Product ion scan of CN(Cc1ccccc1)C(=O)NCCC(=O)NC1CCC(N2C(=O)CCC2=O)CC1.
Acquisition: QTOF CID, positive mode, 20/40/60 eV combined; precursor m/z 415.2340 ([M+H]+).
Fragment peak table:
[91.0544,100] "C7H7+";[100.0396,66] "C4H6NO2+";[122.0971,62] "C8H12N+";[294.1456,59] "C14H20N3O4+";[415.2349,45] "C22H31N4O4+";
[219.1138,25] "C12H15N2O2+";[180.1029,23] "C10H14NO2+";[197.1293,15] "C10H17N2O2+";[81.0700,15] "C6H9+";[148.0762,5] "C9H10NO+";
[115.0507,4] "C4H7N2O2+";[72.0446,4] "C3H6NO+"
Collision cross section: 209.5
